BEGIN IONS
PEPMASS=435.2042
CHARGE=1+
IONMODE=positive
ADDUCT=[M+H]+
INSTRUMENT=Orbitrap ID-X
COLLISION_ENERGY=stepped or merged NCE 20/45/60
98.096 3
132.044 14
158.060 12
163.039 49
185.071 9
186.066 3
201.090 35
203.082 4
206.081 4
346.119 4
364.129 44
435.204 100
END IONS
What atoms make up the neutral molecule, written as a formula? C24H26N4O4
Structure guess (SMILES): COC(=O)c1ccc(C(=O)NCc2nn(CCN3CCCC3)c(=O)c3ccccc23)cc1
